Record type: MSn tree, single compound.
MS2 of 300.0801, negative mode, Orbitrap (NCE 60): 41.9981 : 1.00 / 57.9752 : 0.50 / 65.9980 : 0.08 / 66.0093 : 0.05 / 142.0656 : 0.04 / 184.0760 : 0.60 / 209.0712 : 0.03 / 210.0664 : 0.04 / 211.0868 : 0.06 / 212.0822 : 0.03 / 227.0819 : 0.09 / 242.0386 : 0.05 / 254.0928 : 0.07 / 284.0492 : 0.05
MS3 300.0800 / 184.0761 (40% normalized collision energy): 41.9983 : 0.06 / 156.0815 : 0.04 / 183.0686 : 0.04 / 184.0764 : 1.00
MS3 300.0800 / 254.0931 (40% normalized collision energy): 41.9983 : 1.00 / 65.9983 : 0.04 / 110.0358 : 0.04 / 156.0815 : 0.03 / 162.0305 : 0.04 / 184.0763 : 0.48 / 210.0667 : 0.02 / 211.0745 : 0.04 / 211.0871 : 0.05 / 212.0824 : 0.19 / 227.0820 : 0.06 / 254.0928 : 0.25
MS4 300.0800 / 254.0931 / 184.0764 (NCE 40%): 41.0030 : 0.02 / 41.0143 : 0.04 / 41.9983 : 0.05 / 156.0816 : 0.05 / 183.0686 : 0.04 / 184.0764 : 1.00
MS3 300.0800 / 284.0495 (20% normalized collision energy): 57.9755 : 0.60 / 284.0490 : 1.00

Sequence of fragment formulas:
C15H14N3O2S-, minus CH2S gives C14H12N3O2-
C15H14N3O2S-, minus CH4 gives C14H10N3O2S-
Ion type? [M-H]-
Which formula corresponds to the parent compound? C15H15N3O2S
Proposed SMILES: CSc1nc(=O)c2c([nH]1)NC(=O)CC2c1ccc(C)cc1
